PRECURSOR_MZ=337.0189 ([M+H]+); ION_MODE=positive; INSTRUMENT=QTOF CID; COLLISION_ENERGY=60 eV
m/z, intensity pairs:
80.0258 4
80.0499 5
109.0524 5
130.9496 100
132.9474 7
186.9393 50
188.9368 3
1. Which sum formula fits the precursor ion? C14H14BrN2O3+
2. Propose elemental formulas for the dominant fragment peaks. 186.9393 C6H4BrO2+, 130.9496 C4H4Br+, 109.0524 C6H7NO+, 80.0499 C5H6N+, 80.0258 C5H4O+
3. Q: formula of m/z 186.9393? C6H4BrO2+
4. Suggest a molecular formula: C14H13BrN2O3
5. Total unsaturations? 9
6. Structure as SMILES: c1(C)ccc2c(n1)OCCN2C(=O)c1cc(C)c(Br)o1
